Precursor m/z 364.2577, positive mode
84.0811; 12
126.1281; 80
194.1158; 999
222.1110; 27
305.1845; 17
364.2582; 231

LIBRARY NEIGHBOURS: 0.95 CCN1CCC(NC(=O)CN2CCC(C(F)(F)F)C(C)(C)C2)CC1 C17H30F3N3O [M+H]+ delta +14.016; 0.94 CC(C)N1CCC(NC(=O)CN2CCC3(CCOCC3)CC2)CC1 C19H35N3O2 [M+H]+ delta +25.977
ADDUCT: [M+H]+
NEUTRAL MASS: 363.2497
CANDIDATE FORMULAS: C18H32F3N3O (+1.9 ppm), C14H34N7O2P (-2.0 ppm), C18H35F2N3S (-4.3 ppm), C13H33N9OS (-6.8 ppm); 18 CHNOPSFCl formulas within 10 ppm
FORMULA: C18H32F3N3O
FRAGMENTS: 194.1158 C9H15F3N+; 126.1281 C8H16N+
GROUPS: amide; tertiary amine; piperidine; trifluoromethyl
SMILES: FC(F)(F)C1CCN(CC(=O)NC2CCN(C(C)C)CC2)CC1(C)C
INSTRUMENT: Bruker timsTOF Pro 2
COLLISION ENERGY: 40 eV
CCS: 186.7
